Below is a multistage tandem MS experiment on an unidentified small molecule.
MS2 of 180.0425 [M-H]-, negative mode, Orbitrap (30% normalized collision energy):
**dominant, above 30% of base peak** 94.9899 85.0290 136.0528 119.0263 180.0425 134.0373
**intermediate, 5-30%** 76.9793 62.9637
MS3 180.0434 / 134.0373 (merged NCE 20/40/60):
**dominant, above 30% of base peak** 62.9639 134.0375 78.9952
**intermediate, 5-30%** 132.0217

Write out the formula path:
C5H11NO4P-, minus CH2O2 gives C4H9NO2P-
Candidate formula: C5H12NO4P. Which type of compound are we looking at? Organic acids and derivatives > Carboxylic acids and derivatives > Amino acids, peptides, and analogues. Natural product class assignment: Amino acids and Peptides > Small peptides. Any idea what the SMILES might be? CP(=O)(O)CCC(N)C(=O)O. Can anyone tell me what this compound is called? Phosphinothricin. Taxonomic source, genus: Streptomyces.
